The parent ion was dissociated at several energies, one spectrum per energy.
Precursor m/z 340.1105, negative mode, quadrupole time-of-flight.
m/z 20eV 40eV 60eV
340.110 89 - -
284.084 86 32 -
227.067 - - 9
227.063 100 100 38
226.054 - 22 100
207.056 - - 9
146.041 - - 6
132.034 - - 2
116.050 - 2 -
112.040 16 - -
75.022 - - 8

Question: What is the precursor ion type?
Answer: [M-H]-
Question: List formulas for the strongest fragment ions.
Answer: 284.084 C15H11FN3O2-; 227.063 C13H8FN2O-; 112.040 C5H6NO2-
Question: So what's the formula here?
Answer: C18H16FN3O3
Question: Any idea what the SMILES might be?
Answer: CCC(=O)NCC(=O)Nc1ccc2nc(-c3ccc(F)cc3)oc2c1
